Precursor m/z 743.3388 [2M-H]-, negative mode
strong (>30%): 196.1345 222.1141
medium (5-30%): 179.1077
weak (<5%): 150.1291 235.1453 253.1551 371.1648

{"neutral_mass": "372.1719", "formula": "C17H28N2O5S", "precursor_ion": "C34H55N4O10S2-", "rdbe": "5", "smiles": "CN(C(=O)NC(C(=O)O)C(C1CCC1)C1CCC1)C1CCS(=O)(=O)C1", "instrument": "Bruker timsTOF Pro 2", "collision_energy": "60 eV", "ccs": "268.6"}
